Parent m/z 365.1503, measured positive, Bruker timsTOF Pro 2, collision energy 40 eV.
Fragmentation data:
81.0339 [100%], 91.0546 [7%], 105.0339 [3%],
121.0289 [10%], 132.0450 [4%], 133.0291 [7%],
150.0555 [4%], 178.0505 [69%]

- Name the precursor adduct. [M+H]+
- Which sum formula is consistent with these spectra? C21H20N2O4
- Give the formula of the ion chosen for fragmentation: C21H21N2O4+
- Double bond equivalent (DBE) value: 13
- Structural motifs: amide; benzene ring; furan
- Proposed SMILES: NC(=O)COc1cccc(C(=O)N(Cc2ccccc2)Cc2ccco2)c1
